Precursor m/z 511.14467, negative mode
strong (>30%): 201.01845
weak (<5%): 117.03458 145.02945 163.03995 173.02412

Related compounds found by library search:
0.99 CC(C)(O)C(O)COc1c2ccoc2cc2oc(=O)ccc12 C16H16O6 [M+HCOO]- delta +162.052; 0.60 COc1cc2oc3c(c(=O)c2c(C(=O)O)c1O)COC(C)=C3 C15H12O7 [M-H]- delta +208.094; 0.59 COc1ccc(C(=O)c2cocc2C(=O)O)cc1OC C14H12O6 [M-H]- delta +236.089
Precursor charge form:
[M+HCOO]-
What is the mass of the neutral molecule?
466.1475
Assigned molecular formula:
C22H26O11
Key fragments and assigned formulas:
201.01845 C11H5O4-
Which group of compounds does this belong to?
Furanocoumarins
Q: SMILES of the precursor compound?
CC(C)(OC1OC(CO)C(O)C(O)C1O)C(O)COc1c2ccoc2cc2oc(=O)ccc12
In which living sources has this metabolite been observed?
Prangos pabularia
Which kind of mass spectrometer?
Orbitrap ID-X
Which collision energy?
NCE 60
